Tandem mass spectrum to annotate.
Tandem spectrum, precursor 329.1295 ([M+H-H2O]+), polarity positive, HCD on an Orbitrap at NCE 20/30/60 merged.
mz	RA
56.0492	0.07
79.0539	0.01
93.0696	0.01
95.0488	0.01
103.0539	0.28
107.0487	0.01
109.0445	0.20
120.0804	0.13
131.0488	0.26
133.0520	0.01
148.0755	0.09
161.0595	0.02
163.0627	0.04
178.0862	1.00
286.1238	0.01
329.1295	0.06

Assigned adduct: [M+H-H2O]+. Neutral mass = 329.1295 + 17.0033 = 346.1328 Da.
The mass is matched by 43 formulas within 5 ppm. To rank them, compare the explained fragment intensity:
C18H19FN2O4 -0.3 ppm, 100%
C15H20F2N2O5 -3.6 ppm, 100%
C11H16F2N8O3 +4.2 ppm, 100%
Both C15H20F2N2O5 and C18H19FN2O4 rationalize the MS/MS pattern to the same extent, and the correct formula is C18H19FN2O4 (-0.3 ppm, RDBE 10).
Annotated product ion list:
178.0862 C10H12NO2+, loss of C8H6FNO
163.0627 C9H9NO2+, loss of C9H9FNO
148.0755 C9H10NO+, loss of C9H8FNO2
131.0488 C9H7O+, loss of C9H11FN2O2
120.0804 C8H10N+, loss of C10H8FNO3
109.0445 C7H6F+, loss of C11H12N2O3; fluorobenzyl
103.0539 C8H7+, loss of C10H11FN2O3
56.0492 C3H6N+, loss of C15H12FNO3
Matched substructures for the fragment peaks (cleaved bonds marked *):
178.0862 *NCC(*)(C)c1ccc2c(c1)OCO2
109.0445 *Cc1ccc(F)cc1
Hence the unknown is CC(O)(CNC(=O)NCc1ccc(F)cc1)c1ccc2c(c1)OCO2, corresponding to C18H19FN2O4.
Stereochemistry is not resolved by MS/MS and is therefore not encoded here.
